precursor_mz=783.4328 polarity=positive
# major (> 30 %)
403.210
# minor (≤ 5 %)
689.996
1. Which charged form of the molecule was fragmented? [2M+Na]+
2. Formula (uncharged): C22H28N4O2
3. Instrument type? Bruker timsTOF Pro 2
4. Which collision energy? 60 eV
5. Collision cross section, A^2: 264.2
